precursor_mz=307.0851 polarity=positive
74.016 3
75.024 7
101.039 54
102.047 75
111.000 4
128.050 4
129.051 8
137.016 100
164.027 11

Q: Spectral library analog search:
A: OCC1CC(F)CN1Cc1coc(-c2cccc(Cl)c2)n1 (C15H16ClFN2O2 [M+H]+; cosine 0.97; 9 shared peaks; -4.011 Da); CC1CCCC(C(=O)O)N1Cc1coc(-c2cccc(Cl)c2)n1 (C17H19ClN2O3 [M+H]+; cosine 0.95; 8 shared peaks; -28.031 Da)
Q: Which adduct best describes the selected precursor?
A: [M+H]+
Q: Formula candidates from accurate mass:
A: C9H18F3N2O2PS (-0.2 ppm), C15H15ClN2O3 (+2.3 ppm), C13H17ClF2N2S (+3.0 ppm), C13H11FN4O4 (+4.5 ppm); 67 CHNOPSFCl formulas within 10 ppm
Q: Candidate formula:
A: C15H15ClN2O3
Q: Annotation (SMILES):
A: O=C(O)C1CCCN1Cc1coc(-c2cccc(Cl)c2)n1
Q: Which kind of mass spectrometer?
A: Bruker timsTOF Pro 2
Q: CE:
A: 60 eV
Q: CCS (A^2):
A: 172.3
